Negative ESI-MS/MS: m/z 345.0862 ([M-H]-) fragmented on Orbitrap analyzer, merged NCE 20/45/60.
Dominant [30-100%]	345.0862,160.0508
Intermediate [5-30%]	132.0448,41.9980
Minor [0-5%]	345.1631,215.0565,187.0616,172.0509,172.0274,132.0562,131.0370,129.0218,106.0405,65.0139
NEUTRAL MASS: 346.0945
FRAGMENTS: 215.0565 C10H7N4O2-; 132.0562 C7H6N3-; 41.9980 CNO-
DIAGNOSTIC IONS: 41.9980 = cyanate
FORMULA: C15H15ClN6O2
SMILES: CCn1cc(Cl)c(C(=O)N2CCc3nc4cc[nH]n4c(=O)c3C2)n1
